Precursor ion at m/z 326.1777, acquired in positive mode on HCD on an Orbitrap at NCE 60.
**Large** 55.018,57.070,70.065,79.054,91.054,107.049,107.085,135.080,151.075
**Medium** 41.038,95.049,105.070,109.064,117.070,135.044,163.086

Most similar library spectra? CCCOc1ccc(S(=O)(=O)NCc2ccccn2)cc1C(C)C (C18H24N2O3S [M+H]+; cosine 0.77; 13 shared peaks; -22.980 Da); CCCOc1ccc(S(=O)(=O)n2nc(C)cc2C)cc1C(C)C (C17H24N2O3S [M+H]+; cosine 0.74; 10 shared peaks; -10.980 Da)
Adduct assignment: [M+H]+
Give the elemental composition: C17H27NO3S
Which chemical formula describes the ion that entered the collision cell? C17H28NO3S+
What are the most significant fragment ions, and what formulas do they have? 135.080 C9H11O+; 107.085 C8H11+; 105.070 C8H9+; 91.054 C7H7+; 70.065 C4H8N+; 57.070 C4H9+; 55.018 C3H3O+; 41.038 C3H5+
What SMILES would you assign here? CCCCOc1ccc(S(=O)(=O)N2CCCC2)cc1C(C)C
